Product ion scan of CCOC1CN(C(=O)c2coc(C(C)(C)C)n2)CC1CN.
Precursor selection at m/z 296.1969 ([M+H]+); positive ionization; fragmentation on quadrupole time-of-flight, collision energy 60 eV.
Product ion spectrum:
- > 30 %: 82.065 [C5H8N+]	96.009 [C4H2NO2+]
- 5–30 %: 67.040	70.065 [C4H8N+]	80.047	80.050 [C5H6N+]	119.057	152.072 [C8H10NO2+]
CCS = 176.1
